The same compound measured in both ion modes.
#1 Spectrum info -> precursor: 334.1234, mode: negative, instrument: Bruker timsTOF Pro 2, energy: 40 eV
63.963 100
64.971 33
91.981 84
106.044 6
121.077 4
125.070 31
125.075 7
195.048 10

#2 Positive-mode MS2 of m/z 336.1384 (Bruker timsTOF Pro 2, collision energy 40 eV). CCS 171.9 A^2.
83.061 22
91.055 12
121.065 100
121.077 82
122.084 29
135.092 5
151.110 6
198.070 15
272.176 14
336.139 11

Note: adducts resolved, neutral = 335.1307 from 334.1234 as [M-H]-, 335.1311 from 336.1384 as [M+H]+.
{"formula": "C16H21N3O3S", "fragments": "from the [M-H]- precursor, 195.048 C10H11O2S-; 121.077 C7H9N2-; 91.981 CH2NO2S-; 64.971 HO2S-; 63.963 O2S-", "smiles": "COc1cccc(CS(=O)(=O)NCC2CCn3ccnc3C2)c1"}
